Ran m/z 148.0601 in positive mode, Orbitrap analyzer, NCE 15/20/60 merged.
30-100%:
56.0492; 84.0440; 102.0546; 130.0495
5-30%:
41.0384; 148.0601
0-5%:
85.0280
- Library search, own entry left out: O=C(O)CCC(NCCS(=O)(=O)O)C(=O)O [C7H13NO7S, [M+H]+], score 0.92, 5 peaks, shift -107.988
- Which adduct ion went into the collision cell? [M+H]+
- neutral_monoisotopic_mass: 147.0532
- Possible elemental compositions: C5H9NO4 (-2.3 ppm)
- Formula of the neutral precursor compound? C5H9NO4
- Which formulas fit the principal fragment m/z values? 130.0495 C5H8NO3+, 102.0546 C4H8NO2+, 84.0440 C4H6NO+, 56.0492 C3H6N+, 41.0384 C3H5+
- Propose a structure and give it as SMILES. NC(CCC(=O)O)C(=O)O
- Putative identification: L-glutamic acid
- Has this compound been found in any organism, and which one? Caenorhabditis elegans, Pisum sativum, Escherichia coli, Vicia faba and others
